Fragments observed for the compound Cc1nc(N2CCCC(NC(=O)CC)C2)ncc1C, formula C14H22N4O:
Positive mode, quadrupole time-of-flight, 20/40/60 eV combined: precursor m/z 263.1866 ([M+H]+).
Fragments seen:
m_z = { 80.0502,84.0814,107.0609,136.0875,148.0875,162.1031,190.1344,263.1872 };
abundance = { 6,5,15,29,5,48,100,78 };
ion = ["C5H6N+","C5H10N+","C6H7N2+","C7H10N3+","C8H10N3+","C9H12N3+","C11H16N3+","C14H23N4O+"]
